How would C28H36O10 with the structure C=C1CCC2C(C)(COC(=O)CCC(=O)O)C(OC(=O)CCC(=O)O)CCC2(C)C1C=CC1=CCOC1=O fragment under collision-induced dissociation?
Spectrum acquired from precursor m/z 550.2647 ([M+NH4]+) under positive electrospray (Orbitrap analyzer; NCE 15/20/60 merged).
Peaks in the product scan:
297.185[999] C20H25O2+,
415.212[78] C24H31O6+,
227.107[76] C15H15O2+,
133.101[58] C10H13+,
105.070[49] C8H9+,
109.101[49] C8H13+,
241.122[47] C16H17O2+,
131.085[40] C10H11+,
119.085[36] C9H11+,
91.054[34] C7H7+,
315.195[33] C20H27O3+,
143.085[32] C11H11+,
145.101[31] C11H13+,
255.138[31] C17H19O2+,
181.101[30] C14H13+,
203.106[28] C13H15O2+
